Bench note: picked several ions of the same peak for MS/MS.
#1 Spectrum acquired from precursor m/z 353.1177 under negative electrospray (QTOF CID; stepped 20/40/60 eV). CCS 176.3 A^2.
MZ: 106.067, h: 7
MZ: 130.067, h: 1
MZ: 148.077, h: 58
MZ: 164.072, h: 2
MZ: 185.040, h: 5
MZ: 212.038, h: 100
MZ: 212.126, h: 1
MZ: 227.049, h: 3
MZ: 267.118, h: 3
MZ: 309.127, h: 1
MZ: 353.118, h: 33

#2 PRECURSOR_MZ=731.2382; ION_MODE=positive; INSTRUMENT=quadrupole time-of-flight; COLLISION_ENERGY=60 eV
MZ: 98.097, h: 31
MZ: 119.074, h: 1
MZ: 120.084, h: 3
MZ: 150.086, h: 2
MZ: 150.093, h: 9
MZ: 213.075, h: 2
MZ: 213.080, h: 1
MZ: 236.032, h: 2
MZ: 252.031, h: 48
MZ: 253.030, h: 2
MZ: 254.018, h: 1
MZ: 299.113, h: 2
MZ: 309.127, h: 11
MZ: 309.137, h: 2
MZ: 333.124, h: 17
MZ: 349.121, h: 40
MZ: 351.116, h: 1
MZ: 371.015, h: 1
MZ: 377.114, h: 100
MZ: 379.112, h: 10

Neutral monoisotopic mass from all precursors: 354.1250 from 353.1177 as [M-H]-; 354.1245 from 731.2382 as [2M+Na]+.
FORMULA: C16H22N2O5S
FRAGMENTS: from the [M-H]- precursor, 212.038 C9H10NO3S-; 148.077 C9H10NO-; 106.067 C7H8N-
SMILES: CCC1(C(=O)O)CCCN1S(=O)(=O)c1ccc(C)c(NC(C)=O)c1
